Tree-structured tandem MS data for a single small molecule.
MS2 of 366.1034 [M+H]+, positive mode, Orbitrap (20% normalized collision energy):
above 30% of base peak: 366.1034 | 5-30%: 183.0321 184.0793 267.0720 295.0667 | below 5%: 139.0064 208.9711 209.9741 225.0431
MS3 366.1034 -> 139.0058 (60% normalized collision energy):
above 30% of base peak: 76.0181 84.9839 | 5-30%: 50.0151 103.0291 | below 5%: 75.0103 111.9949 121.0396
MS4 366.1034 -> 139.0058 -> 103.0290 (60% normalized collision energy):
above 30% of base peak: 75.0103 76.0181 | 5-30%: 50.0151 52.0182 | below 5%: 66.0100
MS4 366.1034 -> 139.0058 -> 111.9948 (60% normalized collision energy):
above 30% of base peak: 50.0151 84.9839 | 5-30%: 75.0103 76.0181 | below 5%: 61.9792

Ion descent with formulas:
C17H21ClN3O2S+ -(C11H17NO2S)-> C6H4ClN2+ -(ClH)-> C6H3N2+
C17H21ClN3O2S+ -(C11H17NO2S)-> C6H4ClN2+ -(CHN)-> C5H3ClN+
Suggest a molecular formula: C17H20ClN3O2S
Structure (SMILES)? CC(C)(C)c1csc(C2CN(C(=O)c3ccncc3Cl)CCO2)n1
